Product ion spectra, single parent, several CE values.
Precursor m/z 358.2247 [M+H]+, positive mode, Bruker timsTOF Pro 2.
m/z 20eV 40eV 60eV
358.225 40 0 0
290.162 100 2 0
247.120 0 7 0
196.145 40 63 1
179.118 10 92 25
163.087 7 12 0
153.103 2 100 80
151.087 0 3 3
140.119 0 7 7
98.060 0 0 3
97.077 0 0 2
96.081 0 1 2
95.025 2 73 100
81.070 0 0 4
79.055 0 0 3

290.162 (C14H20N5O2+) dominates at low energy and 95.025 (C4H3N2O+) at high energy.
Which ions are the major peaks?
290.162 C14H20N5O2+, 196.145 C10H18N3O+, 179.118 C10H15N2O+, 163.087 C9H11N2O+, 153.103 C8H13N2O+, 95.025 C4H3N2O+
Provide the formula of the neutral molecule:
C19H27N5O2
Structure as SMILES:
CCc1nnc(C2CCCN(C(=O)c3ccnn3C3CCCC3)C2C)o1
